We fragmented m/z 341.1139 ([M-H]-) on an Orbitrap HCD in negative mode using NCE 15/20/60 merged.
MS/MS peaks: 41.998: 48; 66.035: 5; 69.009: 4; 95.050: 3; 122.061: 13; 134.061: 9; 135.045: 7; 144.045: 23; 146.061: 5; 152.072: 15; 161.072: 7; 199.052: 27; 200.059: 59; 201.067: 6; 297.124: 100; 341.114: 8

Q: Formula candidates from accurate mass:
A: C18H18N2O5 (-1.2 ppm), C10H20ClFN6O4 (-2.0 ppm), C15H19FN2O6 (-4.5 ppm); 35 CHNOPSFCl formulas within 5 ppm
Q: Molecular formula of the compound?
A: C18H18N2O5
Q: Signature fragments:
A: 41.998 = cyanate
Q: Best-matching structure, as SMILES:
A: O=C(NC(C(=O)O)c1ccc2c(c1)CCO2)c1noc2c1CCCC2
